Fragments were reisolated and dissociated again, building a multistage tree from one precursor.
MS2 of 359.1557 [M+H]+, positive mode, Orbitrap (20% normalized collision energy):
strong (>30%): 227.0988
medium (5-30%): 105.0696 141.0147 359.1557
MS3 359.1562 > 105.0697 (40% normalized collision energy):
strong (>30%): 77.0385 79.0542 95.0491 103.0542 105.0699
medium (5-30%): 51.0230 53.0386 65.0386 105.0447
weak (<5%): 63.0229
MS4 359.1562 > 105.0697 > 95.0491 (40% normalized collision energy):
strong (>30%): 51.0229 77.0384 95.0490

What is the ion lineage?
C20H21F2N2O2+ -(C12H12F2N2O2)-> C8H9+
formula: C20H20F2N2O2
smiles: c1(F)cc(F)ccc1C(=O)N1CCN(C(=O)Cc2ccc(C)cc2)CC1
